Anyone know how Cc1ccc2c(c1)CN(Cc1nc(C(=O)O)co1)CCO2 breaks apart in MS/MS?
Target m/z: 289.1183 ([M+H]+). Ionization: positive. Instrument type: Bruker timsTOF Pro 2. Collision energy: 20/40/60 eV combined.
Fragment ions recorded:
289.1190 ... 6 C15H17N2O4+; 176.1083 ... 100 C11H14NO+; 149.0967 ... 4 C10H13O+; 147.0809 ... 10 C10H11O+; 121.0653 ... 6 C8H9O+; 119.0860 ... 12 C9H11+; 105.0705 ... 3 C8H9+; 91.0550 ... 4 C7H7+; 77.0392 ... 2 C6H5+
